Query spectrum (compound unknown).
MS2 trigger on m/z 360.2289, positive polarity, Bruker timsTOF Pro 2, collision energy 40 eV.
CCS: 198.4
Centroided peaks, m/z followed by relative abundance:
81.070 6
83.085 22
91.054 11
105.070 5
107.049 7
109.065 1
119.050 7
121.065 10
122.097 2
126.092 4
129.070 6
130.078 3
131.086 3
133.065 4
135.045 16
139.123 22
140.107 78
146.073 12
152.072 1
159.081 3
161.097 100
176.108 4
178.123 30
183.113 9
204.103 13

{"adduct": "[M+H]+", "formula": "C20H29N3O3", "smiles": "CNC(=O)C1CCC(NC(=O)N2CCC(c3ccc(OC)cc3)C2)CC1"}
